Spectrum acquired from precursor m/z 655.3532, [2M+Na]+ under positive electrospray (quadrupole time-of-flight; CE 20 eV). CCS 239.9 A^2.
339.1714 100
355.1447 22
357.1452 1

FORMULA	C16H21FN6
RDBE	9
